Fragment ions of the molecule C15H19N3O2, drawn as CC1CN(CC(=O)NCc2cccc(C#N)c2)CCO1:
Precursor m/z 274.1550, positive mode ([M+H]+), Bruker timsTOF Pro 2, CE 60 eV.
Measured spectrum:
70.0659	28
71.0733	14
72.0815	6
80.0502	5
81.0579	10
84.0815	53
86.0973	8
89.0393	38
96.0814	31
99.0683	32
114.0919	100
116.0500	54
Ion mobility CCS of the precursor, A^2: 172.4
